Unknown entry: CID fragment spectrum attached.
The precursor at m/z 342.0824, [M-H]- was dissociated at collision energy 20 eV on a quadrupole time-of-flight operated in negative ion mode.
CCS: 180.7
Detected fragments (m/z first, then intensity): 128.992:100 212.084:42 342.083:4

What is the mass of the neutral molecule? 343.0888. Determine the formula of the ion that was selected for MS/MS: C18H14ClFN3O-. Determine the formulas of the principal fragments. 212.084 C12H10N3O-; 128.992 C6H3ClF-. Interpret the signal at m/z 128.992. C6H3ClF-. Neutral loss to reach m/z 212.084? C6H4ClF. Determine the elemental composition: C18H15ClFN3O. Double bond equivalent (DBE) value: 12. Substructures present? amide; benzene ring; pyrazole; aryl fluoride; aryl chloride. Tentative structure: O=C(NCCc1cnn(-c2ccccc2)c1)c1cc(Cl)ccc1F.
